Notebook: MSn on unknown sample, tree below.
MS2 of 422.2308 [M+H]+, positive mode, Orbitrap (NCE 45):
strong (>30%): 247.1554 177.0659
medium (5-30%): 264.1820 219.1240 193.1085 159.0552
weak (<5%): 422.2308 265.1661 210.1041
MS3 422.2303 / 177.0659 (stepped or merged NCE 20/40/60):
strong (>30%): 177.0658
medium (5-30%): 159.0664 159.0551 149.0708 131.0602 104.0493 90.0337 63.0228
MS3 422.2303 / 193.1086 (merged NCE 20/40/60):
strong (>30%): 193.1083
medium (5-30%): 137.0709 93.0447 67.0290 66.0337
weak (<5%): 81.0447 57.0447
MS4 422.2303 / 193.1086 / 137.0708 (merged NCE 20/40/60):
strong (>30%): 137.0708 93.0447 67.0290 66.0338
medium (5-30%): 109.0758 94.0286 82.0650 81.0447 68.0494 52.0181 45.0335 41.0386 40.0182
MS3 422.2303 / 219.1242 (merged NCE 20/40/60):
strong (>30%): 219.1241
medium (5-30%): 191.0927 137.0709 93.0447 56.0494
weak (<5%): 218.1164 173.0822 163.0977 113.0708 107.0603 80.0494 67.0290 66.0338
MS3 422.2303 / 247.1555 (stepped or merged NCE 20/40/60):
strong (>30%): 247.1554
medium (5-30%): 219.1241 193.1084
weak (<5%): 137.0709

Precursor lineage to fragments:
C22H28N7O2+, minus C13H15N3O gives C9H13N4O+, minus C2H4N2 gives C7H9N2O+
C22H28N7O2+, minus C11H13N3O gives C11H15N4O+
C22H28N7O2+, minus C9H9N3O gives C13H19N4O+
Formula: C22H27N7O2
Smiles: n1c(C)[nH]c2cccc(C(=O)NC3CCCN(c4cc(N5CCOCC5)ncn4)C3)c12
